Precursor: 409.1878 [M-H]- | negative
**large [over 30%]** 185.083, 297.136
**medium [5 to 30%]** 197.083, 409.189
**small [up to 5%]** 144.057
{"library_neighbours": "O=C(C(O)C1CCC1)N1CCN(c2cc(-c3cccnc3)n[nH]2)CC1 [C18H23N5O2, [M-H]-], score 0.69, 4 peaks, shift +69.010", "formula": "C22H26N4O4", "precursor_ion": "C22H25N4O4-", "smiles": "O=C(Nc1cc(NC(=O)C2CCCOC2)nc(-c2ccccc2)n1)C1CCCOC1", "name": "N-[6-(oxane-3-amido)-2-phenylpyrimidin-4-yl]oxane-3-carboxamide", "instrument": "Bruker timsTOF Pro 2", "collision_energy": "40 eV", "ccs": "209.7"}
